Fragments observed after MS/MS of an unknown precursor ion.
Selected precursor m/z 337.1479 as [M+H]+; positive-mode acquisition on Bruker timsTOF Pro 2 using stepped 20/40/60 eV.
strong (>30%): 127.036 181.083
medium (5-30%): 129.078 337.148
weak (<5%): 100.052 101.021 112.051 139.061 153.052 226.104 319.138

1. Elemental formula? C16H18F2N4O2
2. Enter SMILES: O=C(NCCc1n[nH]c(=O)[nH]1)C1(c2ccc(F)cc2F)CCCC1
